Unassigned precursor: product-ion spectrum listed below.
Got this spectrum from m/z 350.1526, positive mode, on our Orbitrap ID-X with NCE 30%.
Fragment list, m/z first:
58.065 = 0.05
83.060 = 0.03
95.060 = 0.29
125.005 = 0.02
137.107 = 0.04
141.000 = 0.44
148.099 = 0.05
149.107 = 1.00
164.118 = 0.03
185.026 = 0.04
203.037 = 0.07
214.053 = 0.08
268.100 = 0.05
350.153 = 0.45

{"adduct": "[M+H]+", "formula": "C17H23N3O3S", "groups": "sulfonamide; benzene ring; piperidine; pyrazole", "smiles": "C(C)Oc1ccccc1S(=O)(=O)N1CCCC(c2cnn(C)c2)C1"}
